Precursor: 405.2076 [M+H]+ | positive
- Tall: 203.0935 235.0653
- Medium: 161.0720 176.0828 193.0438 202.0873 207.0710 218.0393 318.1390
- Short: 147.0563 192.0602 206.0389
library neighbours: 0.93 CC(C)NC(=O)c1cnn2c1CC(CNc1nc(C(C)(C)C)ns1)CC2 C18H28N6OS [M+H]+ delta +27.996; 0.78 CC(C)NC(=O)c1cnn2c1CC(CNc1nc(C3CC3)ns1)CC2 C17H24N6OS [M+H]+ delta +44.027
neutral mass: 404.1994
formula: C19H28N6O2S
precursor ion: C19H29N6O2S+
fragments: 318.1390 C15H20N5OS+; 203.0935 C10H11N4O+; 161.0720 C9H9N2O+
smiles: CC(C)(C)c1nsc(NCC2CCn3ncc(C(=O)N4CCOCC4)c3C2)n1
instrument: Bruker timsTOF Pro 2
collision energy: 40 eV
ccs: 196.1
